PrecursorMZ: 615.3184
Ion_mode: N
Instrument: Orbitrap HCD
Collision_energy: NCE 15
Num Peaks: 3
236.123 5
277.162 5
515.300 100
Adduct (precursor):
[M-H]-
Proposed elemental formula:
C35H52O5S2
Main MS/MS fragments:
236.123 C14H20OS-
Can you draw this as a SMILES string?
CC(C)(Sc1cc(C(C)(C)C)c(O)c(C(C)(C)C)c1)Sc1cc(C(C)(C)C)c(OC(=O)CCC(=O)O)c(C(C)(C)C)c1
Give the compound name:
Succinobucol
